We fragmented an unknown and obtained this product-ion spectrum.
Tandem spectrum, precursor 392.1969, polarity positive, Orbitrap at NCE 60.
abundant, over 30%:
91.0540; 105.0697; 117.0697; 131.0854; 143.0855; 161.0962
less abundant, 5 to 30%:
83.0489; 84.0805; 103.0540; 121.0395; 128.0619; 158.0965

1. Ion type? [M+H]+
2. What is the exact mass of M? 391.1896
3. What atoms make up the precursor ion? C23H26N3O3+
4. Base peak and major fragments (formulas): 161.0962 C11H13O+; 158.0965 C11H12N+; 143.0855 C11H11+; 131.0854 C10H11+; 117.0697 C9H9+; 105.0697 C8H9+; 103.0540 C8H7+; 91.0540 C7H7+
5. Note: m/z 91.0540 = C7H7+
6. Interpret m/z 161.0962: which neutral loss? C12H13N3O2
7. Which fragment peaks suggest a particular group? 84.0805 = tetrahydropyridinium (piperidine type)
8. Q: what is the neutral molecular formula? C23H25N3O3
9. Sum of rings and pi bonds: 13
10. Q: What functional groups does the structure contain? amide; nitrile; benzene ring; pyridine; piperidine
11. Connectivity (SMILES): N#Cc1cccnc1OC1CCN(C(=O)C2(c3ccccc3)CCOCC2)CC1
